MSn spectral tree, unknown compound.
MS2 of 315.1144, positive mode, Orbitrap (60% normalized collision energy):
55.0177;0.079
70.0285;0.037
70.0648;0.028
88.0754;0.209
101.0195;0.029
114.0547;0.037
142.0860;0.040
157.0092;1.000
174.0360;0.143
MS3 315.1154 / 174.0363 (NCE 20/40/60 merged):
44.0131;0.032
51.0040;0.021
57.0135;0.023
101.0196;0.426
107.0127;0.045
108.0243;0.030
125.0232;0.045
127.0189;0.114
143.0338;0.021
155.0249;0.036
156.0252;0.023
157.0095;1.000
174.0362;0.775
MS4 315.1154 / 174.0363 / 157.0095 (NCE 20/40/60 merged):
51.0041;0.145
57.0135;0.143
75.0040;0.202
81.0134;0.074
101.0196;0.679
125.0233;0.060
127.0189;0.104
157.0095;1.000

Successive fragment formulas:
C14H17F2N2O4+, minus C7H11NO2 gives C7H6F2NO2+, minus H3N gives C7H3F2O2+
Adduct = [M+H]+
Formula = C14H16F2N2O4
Smiles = O=C(NCCC(=O)N1CCOCC1)c1c(F)ccc(O)c1F
